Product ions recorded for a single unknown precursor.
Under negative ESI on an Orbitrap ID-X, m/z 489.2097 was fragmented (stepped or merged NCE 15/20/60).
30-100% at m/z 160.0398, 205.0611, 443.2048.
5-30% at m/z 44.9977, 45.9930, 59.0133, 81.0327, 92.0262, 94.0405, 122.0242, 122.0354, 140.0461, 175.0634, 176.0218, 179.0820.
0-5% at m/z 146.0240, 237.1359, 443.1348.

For [M+HCOO]- the neutral molecule weighs 489.2097 - 44.9982 = 444.2115.
Elemental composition C21H28N6O5 (-1.4 ppm, RDBE 11), picked from 75 formulas within 5 ppm.
Peak-by-peak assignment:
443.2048 C21H27N6O5-, loss of formic acid from the adduct (CH2O2)
205.0611 C10H9N2O3-, loss of C12H20N4O4
179.0820 C9H11N2O2-, loss of C13H18N4O5
160.0398 C9H6NO2-, loss of C13H23N5O5
122.0354 C5H4N3O-, loss of C17H25N3O6
122.0242 C6H4NO2-, loss of C16H25N5O5
94.0405 C4H4N3-, loss of C18H25N3O7
81.0327 C3H3N3-, loss of C19H26N3O7
45.9930 NO2-, loss of C22H29N5O5
This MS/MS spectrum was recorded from CCC(NC(=O)Nc1cnn(CC(=O)N2CC(C)OC(C)C2)c1)c1cccc([N+](=O)[O-])c1, which has the formula C21H28N6O5.
